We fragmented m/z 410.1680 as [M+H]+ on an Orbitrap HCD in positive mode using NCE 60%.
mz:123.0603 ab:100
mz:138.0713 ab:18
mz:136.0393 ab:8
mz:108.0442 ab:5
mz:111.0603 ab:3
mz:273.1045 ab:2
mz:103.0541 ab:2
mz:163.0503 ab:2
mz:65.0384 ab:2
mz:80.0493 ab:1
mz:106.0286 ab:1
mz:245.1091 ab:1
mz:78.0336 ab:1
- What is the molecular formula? C23H21F2N3O2
- Please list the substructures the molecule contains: amide, benzene ring, pyridine, aryl fluoride
- Structure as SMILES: Cc1cc(CNC(=O)c2cncc(C(=O)NCc3ccc(F)c(C)c3)c2)ccc1F
